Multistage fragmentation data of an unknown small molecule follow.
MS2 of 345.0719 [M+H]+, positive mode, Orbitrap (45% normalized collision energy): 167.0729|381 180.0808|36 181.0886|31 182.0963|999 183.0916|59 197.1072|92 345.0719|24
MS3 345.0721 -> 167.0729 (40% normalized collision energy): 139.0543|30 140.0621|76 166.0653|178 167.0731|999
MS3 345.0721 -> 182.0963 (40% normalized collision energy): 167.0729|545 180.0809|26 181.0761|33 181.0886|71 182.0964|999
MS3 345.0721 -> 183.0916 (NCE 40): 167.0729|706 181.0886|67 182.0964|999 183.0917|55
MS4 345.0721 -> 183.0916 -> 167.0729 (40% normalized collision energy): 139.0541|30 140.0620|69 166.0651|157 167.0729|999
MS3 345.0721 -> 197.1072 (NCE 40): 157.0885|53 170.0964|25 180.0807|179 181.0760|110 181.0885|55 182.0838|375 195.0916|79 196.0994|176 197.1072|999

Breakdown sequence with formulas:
C17H17N2O2S2+ -(C5H8NO2S2)-> C12H9N+
C17H17N2O2S2+ -(C4H5NO2S2)-> C13H12N+
C17H17N2O2S2+ -(C5H6O2S2)-> C12H11N2+ -(H2N)-> C12H9N+
C17H17N2O2S2+ -(C4H4O2S2)-> C13H13N2+
Formula: C17H16N2O2S2
Name: N-{[2-(3-METHYLPHENYL)PYRIDIN-3-YL]METHYL}THIOPHENE-2-SULFONAMIDE
Smiles: Cc1cccc(-c2ncccc2CNS(=O)(=O)c2cccs2)c1
